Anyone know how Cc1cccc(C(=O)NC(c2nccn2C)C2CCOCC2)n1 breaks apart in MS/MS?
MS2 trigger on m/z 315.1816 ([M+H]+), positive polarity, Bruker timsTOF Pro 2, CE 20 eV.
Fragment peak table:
mz|int|label
149.1080|139|C9H13N2+
161.1081|51|C10H13N2+
179.1186|990|C10H15N2O+
315.1823|1000|C17H23N4O2+
